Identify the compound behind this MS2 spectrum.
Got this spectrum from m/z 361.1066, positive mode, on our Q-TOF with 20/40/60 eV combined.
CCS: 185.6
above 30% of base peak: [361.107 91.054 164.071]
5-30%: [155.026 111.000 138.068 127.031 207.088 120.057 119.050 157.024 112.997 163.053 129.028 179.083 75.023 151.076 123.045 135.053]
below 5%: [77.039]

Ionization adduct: [M+H]+
Enter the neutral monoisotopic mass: 360.0989
Anyone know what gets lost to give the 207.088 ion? C8H7ClO
Formula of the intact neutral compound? C17H17ClN4O3
Output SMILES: COc1ccc(-c2nnn(CCOc3ccc(Cl)cc3)n2)cc1OC
